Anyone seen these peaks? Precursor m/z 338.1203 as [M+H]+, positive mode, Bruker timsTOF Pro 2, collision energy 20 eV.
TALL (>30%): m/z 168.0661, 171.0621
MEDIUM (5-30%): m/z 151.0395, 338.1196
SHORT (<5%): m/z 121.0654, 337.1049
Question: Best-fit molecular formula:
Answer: C17H17F2NO4
Question: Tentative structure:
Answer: O(c1ccc(C(C)NC(=O)c2ccc(OC)cc2O)cc1)C(F)F
